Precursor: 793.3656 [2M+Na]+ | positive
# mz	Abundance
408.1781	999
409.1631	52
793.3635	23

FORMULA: C22H27NO5
INSTRUMENT: Bruker timsTOF Pro 2
COLLISION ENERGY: 20 eV
CCS: 280.5
